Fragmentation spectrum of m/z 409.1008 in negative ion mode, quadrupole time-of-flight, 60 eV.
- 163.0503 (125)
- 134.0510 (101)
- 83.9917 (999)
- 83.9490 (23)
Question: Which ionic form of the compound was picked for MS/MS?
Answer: [M+HCOO]-
Question: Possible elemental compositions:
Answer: C16H20N4O2S2 (-0.5 ppm), C10H17ClN8O5 (+4.3 ppm), C15H25Cl2F3S (+5.5 ppm); 132 CHNOPSFCl formulas within 10 ppm
Question: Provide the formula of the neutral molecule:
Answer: C16H20N4O2S2
Question: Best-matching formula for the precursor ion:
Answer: C17H21N4O4S2-
Question: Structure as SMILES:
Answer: O=C(NCc1nccs1)C1CCC(C(=O)NCc2nccs2)CC1
